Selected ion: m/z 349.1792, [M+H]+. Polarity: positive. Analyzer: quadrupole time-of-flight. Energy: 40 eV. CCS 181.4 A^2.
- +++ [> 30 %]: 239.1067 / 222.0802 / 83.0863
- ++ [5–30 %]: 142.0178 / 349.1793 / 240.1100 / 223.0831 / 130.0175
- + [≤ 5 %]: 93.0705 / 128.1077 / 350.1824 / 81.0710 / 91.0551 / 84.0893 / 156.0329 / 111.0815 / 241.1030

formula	C18H25ClN4O
groups	amide, aniline nitrogen, pyrrolidine, pyrimidine, aryl chloride
smiles	CC1CCC(C(=O)NC2CC3CN(c4ncncc4Cl)CC3C2)C1
